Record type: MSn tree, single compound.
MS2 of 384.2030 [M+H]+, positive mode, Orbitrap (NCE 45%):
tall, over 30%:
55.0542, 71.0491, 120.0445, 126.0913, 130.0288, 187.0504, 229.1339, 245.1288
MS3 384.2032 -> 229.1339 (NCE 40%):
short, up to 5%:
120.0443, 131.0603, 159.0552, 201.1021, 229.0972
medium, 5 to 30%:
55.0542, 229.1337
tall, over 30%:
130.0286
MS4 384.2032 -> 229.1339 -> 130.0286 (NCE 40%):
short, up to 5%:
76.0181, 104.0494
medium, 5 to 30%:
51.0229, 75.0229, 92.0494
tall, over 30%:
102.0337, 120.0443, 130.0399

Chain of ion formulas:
C20H26N5O3+ -(C6H9N3O2)-> C14H17N2O+ -(C6H13N)-> C8H4NO+
formula: C20H25N5O3
smiles: O=C(Nc1ccc(C(=O)N2CCCCCC2)cc1)c1cn(C2CCOC2)nn1
